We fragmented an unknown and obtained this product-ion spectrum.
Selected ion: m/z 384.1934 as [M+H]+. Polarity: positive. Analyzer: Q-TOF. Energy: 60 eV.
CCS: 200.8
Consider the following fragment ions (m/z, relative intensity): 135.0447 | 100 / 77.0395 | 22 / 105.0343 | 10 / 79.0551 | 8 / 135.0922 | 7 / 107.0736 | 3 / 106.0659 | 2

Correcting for [M+H]+, the parent compound comes out at 384.1934 - 1.0073 = 383.1861 Da.
Accurate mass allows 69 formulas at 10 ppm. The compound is C21H25N3O4 (+4.2 ppm, 11 rings plus double bonds).
Annotated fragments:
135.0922 C8H11N2+, loss of C13H15NO4
135.0447 C8H7O2+, loss of C13H19N3O2; methylenedioxybenzyl or methoxybenzoyl
105.0343 C7H5O+, loss of C14H21N3O3
79.0551 C6H7+, loss of C15H19N3O4
77.0395 C6H5+, loss of C15H21N3O4; phenyl
Give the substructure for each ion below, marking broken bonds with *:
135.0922 *CNc1cccc(N*)c1C
135.0447 *Cc1ccc2c(c1)OCO2
We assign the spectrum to N-{3-[({[(1,3-dioxaindan-5-yl)methyl]carbamoyl}methyl)amino]-2-methylphenyl}butanamide, formula C21H25N3O4, SMILES CCCC(=O)Nc1cccc(NCC(=O)NCc2ccc3c(c2)OCO3)c1C.
